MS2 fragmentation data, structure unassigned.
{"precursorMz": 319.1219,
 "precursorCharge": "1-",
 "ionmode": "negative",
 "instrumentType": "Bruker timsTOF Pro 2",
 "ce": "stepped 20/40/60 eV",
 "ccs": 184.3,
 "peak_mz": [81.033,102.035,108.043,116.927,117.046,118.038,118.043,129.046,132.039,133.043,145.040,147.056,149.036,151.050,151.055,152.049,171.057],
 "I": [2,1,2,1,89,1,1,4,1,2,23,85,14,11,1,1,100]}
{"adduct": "[M-H]-", "formula": "C15H17FN4O3", "smiles": "C1C(F)CN(CC(=O)N2CC(=O)Nc3ccccc32)C1C(N)=O"}
